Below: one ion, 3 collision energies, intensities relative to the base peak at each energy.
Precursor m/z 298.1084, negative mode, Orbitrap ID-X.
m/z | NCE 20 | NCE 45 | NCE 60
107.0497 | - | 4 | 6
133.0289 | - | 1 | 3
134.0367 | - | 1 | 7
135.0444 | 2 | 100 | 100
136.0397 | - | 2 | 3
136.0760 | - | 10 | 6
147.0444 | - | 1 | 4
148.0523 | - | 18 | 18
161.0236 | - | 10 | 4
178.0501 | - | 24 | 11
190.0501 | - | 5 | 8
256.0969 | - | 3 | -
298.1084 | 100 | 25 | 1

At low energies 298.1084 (C17H16NO4-) dominates the spectrum; 135.0444 (C8H7O2-) does so at high energies.
{"adduct": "[M-H]-", "fragments": "178.0501 C9H8NO3-, 148.0523 C9H8O2-, 136.0760 C8H10NO-, 135.0444 C8H7O2-", "formula": "C17H17NO4", "smiles": "O=C(C=Cc1ccc(O)c(O)c1)NCCc1ccc(O)cc1", "name": "n-trans-caffeoyltyramine"}
